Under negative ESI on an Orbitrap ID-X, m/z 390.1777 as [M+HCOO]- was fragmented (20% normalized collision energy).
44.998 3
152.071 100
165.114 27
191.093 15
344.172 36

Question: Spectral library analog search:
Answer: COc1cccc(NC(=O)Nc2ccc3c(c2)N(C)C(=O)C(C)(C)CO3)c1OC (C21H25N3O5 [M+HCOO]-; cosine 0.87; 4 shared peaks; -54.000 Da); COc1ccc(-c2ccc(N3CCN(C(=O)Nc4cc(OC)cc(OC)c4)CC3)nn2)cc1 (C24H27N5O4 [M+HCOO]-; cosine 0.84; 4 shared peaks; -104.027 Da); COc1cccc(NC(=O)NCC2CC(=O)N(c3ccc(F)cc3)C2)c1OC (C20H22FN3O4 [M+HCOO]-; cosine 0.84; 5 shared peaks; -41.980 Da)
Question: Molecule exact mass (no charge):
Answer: 345.1801
Question: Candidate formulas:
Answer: C15H25F2N5S (-1.1 ppm), C17H23N5O3 (-1.7 ppm), C12H26F3N5OS (-4.4 ppm), C11H28ClN5O5 (+4.6 ppm); 19 CHNOPSFCl formulas within 5 ppm
Question: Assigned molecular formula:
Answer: C17H23N5O3
Question: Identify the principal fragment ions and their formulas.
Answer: 344.172 C17H22N5O3-
Question: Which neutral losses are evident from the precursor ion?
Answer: CH2O2 (formic acid from the adduct) to 344.172
Question: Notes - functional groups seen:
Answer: methoxy; urea; benzene ring; pyrimidine
Question: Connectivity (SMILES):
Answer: Cc1nc(N(C)C)nc(C)c1NC(=O)Nc1cc(OC)cc(OC)c1
